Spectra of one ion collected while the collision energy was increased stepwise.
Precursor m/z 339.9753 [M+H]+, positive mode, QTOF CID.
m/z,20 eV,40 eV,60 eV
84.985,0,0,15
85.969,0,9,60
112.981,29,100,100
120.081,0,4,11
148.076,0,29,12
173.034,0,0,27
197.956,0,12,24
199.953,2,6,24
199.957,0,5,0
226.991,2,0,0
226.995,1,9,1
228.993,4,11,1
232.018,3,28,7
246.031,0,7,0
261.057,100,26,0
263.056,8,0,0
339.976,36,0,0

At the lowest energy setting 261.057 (C12H11N3O2S+) is the base peak; at the highest, 112.981 (C3HN2OS+) is.
formula	C12H10BrN3O2S
smiles	CC1CN(C(=O)c2cnsn2)c2cc(Br)ccc2O1
